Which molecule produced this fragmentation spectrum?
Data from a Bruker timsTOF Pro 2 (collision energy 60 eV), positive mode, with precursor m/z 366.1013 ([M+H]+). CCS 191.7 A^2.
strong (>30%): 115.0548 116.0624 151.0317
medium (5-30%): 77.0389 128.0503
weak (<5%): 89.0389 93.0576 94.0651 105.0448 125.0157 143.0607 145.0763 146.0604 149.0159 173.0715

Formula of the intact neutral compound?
C20H16ClN3O2
Propose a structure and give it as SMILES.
O=C(NC1CCc2c(Cl)cccc21)c1ccc(=O)n(-c2ccccc2)n1
